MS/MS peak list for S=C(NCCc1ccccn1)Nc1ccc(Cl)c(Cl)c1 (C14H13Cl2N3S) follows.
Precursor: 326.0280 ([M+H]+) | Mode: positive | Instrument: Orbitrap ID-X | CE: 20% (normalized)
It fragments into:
dominant [30-100%]: 106.065 123.092 165.048 | intermediate [5-30%]: 326.028 | minor [0-5%]: 220.970
